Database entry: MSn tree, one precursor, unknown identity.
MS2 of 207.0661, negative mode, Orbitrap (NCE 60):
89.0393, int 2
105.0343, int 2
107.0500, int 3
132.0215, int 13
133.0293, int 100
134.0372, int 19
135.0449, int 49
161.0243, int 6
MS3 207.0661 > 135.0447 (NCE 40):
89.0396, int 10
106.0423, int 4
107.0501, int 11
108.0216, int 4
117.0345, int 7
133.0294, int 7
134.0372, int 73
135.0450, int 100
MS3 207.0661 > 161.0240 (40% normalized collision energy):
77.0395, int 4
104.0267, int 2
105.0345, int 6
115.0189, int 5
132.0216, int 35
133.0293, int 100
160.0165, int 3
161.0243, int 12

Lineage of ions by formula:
C11H11O4- -(C3H4O2)-> C8H7O2-
C11H11O4- -(C2H6O)-> C9H5O3-
ADDUCT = [M-H]-
FORMULA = C11H12O4
CLASS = Cinnamic acids and derivatives / Hydroxycinnamic acids and derivatives
NP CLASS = Shikimates and Phenylpropanoids; Phenylpropanoids (C6-C3)
SMILES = CCOC(=O)C=Cc1ccc(O)c(O)c1
NAME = Ethyl caffeate
REPORTED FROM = Solanum melongena, Vincetoxicum shaanxiense and others
